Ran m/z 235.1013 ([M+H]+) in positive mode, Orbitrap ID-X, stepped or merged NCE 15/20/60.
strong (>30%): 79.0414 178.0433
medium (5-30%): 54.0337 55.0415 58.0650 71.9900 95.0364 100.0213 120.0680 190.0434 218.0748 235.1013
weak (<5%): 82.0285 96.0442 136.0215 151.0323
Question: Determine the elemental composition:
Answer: C11H14N4S
Question: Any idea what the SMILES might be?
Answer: CC(=NNC(=S)N1CCC1)c1ccccn1
